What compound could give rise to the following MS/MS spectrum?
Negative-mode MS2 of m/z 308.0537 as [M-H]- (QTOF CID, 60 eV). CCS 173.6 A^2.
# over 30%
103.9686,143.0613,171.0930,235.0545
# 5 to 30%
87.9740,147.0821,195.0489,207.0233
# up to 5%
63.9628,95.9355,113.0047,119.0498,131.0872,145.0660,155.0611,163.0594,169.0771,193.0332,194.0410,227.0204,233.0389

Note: [M-H]- assumed; M = 308.0537 + 1.0073 = 309.0610 Da.
Considering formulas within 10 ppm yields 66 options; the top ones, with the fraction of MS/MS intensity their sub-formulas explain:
C13H15N3O2S2 +1.3 ppm, 99%
C10H16FN3O3S2 -2.4 ppm, 80%
C10H13F2N3O4S +4.8 ppm, 98%
Formula C13H15N3O2S2 matches the most product ion signal (+1.3 ppm, 8 rings plus double bonds).
What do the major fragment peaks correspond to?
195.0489 C10H11O2S-, loss of C3H3N3S
193.0332 C10H9O2S-, loss of C3H5N3S
131.0872 C10H11-, loss of C3H3N3O2S2
Substructure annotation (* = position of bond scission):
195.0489 *S(=O)(=O)c1ccc2c(c1)CCCC2
193.0332 *S(=O)(=O)c1ccc2c(c1)CCCC2
131.0872 *c1ccc2c(c1)CCCC2
The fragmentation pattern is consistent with c1(S(=O)(=O)Nc2nnc(C)s2)ccc2c(c1)CCCC2, formula C13H15N3O2S2.
